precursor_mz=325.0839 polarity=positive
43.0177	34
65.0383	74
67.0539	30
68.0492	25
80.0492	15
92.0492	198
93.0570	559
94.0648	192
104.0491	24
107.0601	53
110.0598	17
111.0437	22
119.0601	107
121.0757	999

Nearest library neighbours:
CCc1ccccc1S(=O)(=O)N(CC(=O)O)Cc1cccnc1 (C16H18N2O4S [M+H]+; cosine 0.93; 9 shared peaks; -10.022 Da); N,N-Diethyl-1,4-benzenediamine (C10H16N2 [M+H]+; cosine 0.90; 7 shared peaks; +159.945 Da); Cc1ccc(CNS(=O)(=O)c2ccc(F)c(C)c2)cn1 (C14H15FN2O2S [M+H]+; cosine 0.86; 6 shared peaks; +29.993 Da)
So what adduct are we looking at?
[M+H]+
Neutral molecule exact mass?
324.0780
Formula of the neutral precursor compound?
C14H16N2O5S
Write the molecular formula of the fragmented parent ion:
C14H17N2O5S+
Connectivity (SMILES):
Cc1cc(S(=O)(=O)N(CC(=O)O)Cc2cccnc2)c(C)o1
Instrument:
Orbitrap ID-X
CE:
NCE 60
